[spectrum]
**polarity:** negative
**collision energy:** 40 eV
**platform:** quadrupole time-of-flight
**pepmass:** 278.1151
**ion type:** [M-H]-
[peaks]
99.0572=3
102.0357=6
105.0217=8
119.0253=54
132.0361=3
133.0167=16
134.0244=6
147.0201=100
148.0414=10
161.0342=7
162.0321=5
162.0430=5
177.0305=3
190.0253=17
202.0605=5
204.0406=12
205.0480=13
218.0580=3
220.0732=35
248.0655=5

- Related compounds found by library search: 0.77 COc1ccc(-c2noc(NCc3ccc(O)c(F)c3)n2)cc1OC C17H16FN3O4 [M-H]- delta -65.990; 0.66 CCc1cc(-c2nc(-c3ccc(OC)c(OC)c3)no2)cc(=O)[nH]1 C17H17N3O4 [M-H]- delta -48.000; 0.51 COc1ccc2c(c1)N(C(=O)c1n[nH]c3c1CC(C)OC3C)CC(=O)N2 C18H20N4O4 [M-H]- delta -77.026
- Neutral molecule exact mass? 279.1219
- Formula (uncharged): C13H17N3O4
- Fragment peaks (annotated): 248.0655 C11H10N3O4-; 220.0732 C10H10N3O3-; 204.0406 C9H6N3O3-; 202.0605 C10H8N3O2-; 162.0430 C8H6N2O2-; 161.0342 C8H5N2O2-
- DBE: 7
- SMILES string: COc1ccc(-c2noc(NCC(C)O)n2)cc1OC
